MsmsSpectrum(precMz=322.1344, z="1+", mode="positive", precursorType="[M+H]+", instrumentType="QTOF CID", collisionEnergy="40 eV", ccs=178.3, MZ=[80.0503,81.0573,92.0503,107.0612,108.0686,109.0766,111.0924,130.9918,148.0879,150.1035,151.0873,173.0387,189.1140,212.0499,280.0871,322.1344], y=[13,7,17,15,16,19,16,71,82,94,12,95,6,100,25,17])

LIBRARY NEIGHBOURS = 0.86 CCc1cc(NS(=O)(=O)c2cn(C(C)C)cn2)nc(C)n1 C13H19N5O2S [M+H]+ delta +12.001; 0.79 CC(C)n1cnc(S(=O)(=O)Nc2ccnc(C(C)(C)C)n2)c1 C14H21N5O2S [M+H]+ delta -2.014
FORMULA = C14H19N5O2S
SMILES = c1(NS(=O)(=O)c2cn(C(C)C)cn2)cc(C2CC2)nc(C)n1
